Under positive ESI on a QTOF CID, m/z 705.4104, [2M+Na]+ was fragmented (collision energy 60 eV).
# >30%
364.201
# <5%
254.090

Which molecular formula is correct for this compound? C20H27N3O2
Suggested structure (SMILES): CC1CCC(C)(NC(=O)CCCc2nnc(-c3ccccc3)o2)CC1
